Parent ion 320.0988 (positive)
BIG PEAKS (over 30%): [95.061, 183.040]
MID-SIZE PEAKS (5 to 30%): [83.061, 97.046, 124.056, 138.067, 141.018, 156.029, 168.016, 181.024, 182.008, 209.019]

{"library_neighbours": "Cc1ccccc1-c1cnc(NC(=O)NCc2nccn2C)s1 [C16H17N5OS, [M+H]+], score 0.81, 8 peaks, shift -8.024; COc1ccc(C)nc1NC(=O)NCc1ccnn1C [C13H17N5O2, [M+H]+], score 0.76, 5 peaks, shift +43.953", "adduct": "[M+H]+", "neutral_mass": "319.0903", "candidate_formulas": "C14H14FN5OS (+3.8 ppm), C9H20F2N3O3PS (-5.0 ppm), C12H24Cl2FNOS (-7.7 ppm); 58 CHNOPSFCl formulas within 10 ppm", "formula": "C14H14FN5OS", "precursor_ion": "C14H15FN5OS+", "smiles": "Cc1cc2sc(NC(=O)NCc3ccnn3C)nc2cc1F", "instrument": "Bruker timsTOF Pro 2", "collision_energy": "60 eV"}
